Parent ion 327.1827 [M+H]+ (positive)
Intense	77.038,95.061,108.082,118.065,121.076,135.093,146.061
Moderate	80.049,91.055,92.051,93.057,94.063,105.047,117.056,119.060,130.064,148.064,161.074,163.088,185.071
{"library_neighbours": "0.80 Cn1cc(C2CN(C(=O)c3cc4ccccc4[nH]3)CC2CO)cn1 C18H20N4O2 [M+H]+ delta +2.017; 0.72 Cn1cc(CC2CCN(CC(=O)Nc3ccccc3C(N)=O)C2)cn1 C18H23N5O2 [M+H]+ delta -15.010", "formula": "C18H22N4O2", "groups": "aniline nitrogen; benzene ring; pyrazole", "smiles": "C1CCC(CNc2ccc3nc(C)oc3c2)C(c2ccnn2C)O1", "name": "2-methyl-N-{[(2R,3S)-2-(1-methyl-1H-pyrazol-5-yl)oxan-3-yl]methyl}-1,3-benzoxazol-6-amine", "instrument": "Bruker timsTOF Pro 2", "collision_energy": "60 eV", "ccs": "184.0"}
